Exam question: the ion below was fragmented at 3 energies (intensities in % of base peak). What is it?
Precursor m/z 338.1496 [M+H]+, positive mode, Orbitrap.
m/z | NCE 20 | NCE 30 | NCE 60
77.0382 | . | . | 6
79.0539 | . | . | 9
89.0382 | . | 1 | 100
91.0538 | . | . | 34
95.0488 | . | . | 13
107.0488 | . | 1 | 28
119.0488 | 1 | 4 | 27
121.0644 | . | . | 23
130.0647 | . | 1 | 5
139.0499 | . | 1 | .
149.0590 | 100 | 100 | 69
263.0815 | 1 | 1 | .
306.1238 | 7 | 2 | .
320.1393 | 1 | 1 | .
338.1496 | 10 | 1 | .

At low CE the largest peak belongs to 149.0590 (C9H9O2+); by high CE, 89.0382 (C7H5+) is largest.
1. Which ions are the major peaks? 149.0590 C9H9O2+, 121.0644 C8H9O+, 119.0488 C8H7O+, 107.0488 C7H7O+, 91.0538 C7H7+, 89.0382 C7H5+
2. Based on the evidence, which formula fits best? C19H19N3O3
3. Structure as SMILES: O(C)Cc1cccc(C(=O)N(C)Cc2nc(=O)c3ccccc3[nH]2)c1
